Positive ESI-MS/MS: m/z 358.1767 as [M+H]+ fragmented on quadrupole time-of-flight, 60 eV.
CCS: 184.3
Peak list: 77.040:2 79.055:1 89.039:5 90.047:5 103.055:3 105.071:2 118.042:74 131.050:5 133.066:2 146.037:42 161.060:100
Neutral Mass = 357.1689
Precursor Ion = C19H24N3O4+
Fragments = 161.060 C10H9O2+; 131.050 C9H7O+; 90.047 C7H6+; 89.039 C7H5+
Formula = C19H23N3O4
Rdbe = 10
Groups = alcohol; methoxy; tertiary amine; benzene ring; piperidine; furan
Smiles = COc1ccc2oc(CN3CCCC(O)(Cc4nc(C)no4)C3)cc2c1
